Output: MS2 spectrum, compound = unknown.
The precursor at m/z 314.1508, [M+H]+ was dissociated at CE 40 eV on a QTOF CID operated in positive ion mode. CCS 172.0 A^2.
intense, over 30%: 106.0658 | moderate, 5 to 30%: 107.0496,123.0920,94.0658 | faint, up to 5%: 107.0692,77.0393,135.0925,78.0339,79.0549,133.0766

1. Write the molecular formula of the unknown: C17H19N3O3
2. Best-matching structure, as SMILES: O=C(CNC(=O)COc1ccccc1)NCCc1ccccn1
